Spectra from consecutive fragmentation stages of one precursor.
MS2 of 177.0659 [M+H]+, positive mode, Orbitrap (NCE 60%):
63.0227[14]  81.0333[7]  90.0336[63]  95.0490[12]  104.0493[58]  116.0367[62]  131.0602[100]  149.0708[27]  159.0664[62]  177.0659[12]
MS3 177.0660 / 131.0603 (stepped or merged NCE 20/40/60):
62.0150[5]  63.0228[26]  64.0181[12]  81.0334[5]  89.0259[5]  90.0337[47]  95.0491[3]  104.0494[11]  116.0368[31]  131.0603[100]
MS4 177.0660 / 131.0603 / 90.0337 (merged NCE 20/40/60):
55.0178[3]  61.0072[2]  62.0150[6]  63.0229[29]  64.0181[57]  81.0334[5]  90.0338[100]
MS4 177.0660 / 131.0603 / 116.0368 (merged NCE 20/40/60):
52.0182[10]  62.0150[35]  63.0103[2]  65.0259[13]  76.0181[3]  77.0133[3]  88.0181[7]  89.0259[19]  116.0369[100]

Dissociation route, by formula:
C9H9N2O2+, minus CH2O2 gives C8H7N2+, minus C2H3N gives C6H4N+
C9H9N2O2+, minus CH2O2 gives C8H7N2+, minus CH3 gives C7H4N2+
{"formula": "C9H8N2O2", "smiles": "c12cccc(C(=O)O)c1ncn2C"}
